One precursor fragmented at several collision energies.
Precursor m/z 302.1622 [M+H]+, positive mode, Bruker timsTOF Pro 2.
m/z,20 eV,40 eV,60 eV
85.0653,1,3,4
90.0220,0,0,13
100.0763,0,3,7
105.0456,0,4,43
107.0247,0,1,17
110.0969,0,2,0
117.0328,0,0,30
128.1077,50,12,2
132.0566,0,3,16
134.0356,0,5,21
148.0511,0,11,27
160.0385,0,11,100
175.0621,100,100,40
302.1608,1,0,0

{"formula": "C15H19N5O2", "smiles": "Cc1cc2nccc(NC(=O)N3CCOCC4(CC4)C3)n2n1", "name": "N-{2-methylpyrazolo[1,5-a]pyrimidin-7-yl}-5-oxa-8-azaspiro[2.6]nonane-8-carboxamide"}
